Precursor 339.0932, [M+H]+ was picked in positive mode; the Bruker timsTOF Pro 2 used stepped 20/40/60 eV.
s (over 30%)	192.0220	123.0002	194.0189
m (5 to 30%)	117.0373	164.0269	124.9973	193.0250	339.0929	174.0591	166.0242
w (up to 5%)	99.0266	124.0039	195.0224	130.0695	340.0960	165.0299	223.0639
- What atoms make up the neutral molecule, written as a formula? C16H19ClN2O2S
- Propose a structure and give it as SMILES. CN(C(=O)c1c(Cl)c2ccccc2n1C)C1CCS(=O)CC1
- Title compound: 3-chloro-N,1-dimethyl-N-(1-oxo-1lambda4-thian-4-yl)-1H-indole-2-carboxamide
